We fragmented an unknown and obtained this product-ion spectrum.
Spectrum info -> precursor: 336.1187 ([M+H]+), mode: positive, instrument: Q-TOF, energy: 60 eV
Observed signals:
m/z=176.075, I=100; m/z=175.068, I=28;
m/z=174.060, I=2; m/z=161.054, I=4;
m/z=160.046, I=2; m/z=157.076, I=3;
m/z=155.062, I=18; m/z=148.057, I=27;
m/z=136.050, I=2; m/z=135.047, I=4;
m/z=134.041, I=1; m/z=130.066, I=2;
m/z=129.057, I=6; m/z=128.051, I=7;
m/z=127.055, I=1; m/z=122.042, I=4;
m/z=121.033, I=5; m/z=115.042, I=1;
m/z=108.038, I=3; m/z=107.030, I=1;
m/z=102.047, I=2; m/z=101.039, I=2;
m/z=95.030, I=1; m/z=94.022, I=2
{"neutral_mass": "335.1104", "precursor_ion": "C16H19FN3O2S+", "fragments": "175.068 C10H8FN2+", "formula": "C16H18FN3O2S", "rdbe": "9", "groups": "sulfonamide, benzene ring, piperidine, pyrrolidine, pyrazole, aryl fluoride", "smiles": "Cc1cnn(-c2ccc(S(=O)(=O)N3CC4CCC3C4)cc2F)c1", "name": "2-[3-fluoro-4-(4-methyl-1H-pyrazol-1-yl)benzenesulfonyl]-2-azabicyclo[2.2.1]heptane"}
